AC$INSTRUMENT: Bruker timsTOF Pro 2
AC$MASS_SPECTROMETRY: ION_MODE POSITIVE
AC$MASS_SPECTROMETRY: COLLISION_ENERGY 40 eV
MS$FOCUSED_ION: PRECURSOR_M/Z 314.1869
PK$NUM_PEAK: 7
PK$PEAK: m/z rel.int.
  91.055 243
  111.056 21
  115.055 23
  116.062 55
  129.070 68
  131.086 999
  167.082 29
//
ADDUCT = [M+H]+
FRAGMENTS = 131.086 C10H11+; 129.070 C10H9+; 116.062 C9H8+; 91.055 C7H7+
FORMULA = C18H23N3O2
RDBE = 9
SMILES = Cc1noc(C2CCC(CNC3CCc4ccccc4C3)O2)n1
